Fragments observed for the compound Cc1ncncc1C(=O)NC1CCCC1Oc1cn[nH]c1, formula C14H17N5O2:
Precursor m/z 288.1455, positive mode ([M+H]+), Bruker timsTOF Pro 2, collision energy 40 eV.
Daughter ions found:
m/z 190.098,81;138.067,54;135.092,25;121.040,999;119.060,24;109.064,28;94.028,51;93.045,289;85.040,112;84.081,121;66.034,110.
